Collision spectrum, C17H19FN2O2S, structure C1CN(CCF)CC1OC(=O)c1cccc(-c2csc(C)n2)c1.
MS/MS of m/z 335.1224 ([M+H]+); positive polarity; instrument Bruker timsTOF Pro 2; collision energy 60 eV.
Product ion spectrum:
Major (above 30% of base peak):
89.039 91.055 96.081 116.087 133.011 174.038
Moderate (5-30%):
70.065 74.040 76.056 83.073 94.065 103.055 114.071 131.086 159.015 173.030
CCS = 185.3
